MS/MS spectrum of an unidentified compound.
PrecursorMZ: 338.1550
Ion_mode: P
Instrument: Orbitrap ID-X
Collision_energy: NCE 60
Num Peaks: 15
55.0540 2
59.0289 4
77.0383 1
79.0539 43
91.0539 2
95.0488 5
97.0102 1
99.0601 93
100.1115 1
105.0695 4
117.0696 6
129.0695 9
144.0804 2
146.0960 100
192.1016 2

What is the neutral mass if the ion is [M+H]+? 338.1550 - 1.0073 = 337.1477 Da.
Candidate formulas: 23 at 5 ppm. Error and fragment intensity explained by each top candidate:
C21H20FNO2 -0.2 ppm, 100%
C14H20FN7S -2.3 ppm, 98%
C16H21ClFN5 +2.3 ppm, 97%
C18H21F2NO3 -3.6 ppm, 100%
C14H17F2N7O +4.3 ppm, 99%
Although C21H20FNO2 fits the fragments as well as C18H21F2NO3 does, the formula is C18H21F2NO3 (-3.6 ppm, RDBE 8).
Fragment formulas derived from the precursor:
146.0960 C10H12N+, loss of C8H10F2O3
129.0695 C10H9+, loss of C8H13F2NO3
117.0696 C9H9+, loss of C9H13F2NO3
105.0695 C8H9+, loss of C10H13F2NO3
99.0601 C6H8F+, loss of C12H14FNO3
95.0488 C6H7O+, loss of C12H15F2NO2
79.0539 C6H7+, loss of C12H15F2NO3
Fragment-to-structure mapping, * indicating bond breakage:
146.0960 *N1CCC(*)(c2ccccc2)C1
79.0539 *c1ccccc1
The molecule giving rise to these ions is O=C(C1CCC(F)(F)CC1)N1CCC(C(=O)O)(c2ccccc2)C1 (C18H21F2NO3).
